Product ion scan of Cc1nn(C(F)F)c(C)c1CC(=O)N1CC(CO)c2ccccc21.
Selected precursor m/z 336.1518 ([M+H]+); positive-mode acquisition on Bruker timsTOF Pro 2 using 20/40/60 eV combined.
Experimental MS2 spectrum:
**s (> 30 %)** 109.0768 132.0816 159.0737 336.1521
**m (5–30 %)** 117.0581 130.0664 150.0919 227.1186 268.1448 296.1398 316.1460
**w (≤ 5 %)** 187.0685
